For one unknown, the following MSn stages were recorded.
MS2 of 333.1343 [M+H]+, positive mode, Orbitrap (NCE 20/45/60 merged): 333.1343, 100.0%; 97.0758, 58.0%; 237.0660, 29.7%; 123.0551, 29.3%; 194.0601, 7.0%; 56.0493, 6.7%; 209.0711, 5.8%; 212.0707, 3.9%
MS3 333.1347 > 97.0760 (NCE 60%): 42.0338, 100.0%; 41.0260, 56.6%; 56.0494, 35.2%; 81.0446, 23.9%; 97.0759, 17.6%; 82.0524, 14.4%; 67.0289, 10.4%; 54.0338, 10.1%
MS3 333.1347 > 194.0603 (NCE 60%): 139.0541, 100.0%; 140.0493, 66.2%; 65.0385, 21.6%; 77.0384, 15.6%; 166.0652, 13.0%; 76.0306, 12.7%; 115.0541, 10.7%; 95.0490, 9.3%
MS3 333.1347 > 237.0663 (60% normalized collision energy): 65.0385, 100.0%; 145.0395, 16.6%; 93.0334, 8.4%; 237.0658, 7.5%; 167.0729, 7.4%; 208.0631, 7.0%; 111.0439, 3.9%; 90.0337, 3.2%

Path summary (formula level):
C19H17N4O2+ -(C14H8N2O2)-> C5H9N2+
C19H17N4O2+ -(C6H9N3O)-> C13H8NO+
C19H17N4O2+ -(C5H8N2)-> C14H9N2O2+
Q: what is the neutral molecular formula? C19H16N4O2
Structure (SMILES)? Cc1cc(C(=O)Nc2cccc(-c3nc4ccccc4o3)c2)n(C)n1
